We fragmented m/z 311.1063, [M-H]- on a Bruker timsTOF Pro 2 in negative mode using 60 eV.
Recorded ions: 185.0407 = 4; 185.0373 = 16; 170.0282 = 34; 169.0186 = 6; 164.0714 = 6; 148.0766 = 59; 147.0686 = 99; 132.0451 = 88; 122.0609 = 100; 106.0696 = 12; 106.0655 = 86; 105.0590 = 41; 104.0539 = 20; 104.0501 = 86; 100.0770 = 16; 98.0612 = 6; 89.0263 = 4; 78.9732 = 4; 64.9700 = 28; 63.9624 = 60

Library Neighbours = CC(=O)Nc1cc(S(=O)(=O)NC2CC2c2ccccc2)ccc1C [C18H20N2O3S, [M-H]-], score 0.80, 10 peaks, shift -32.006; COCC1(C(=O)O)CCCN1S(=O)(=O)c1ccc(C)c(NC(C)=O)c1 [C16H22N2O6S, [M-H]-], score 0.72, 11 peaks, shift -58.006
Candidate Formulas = C14H20N2O4S (-2.6 ppm), C12H25O5PS (-7.9 ppm), C17H16N2O4 (+8.2 ppm); 49 CHNOPSFCl formulas within 10 ppm
Formula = C14H20N2O4S
Smiles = CC(=O)Nc1ccc(C)c(S(=O)(=O)N2CCCC2CO)c1
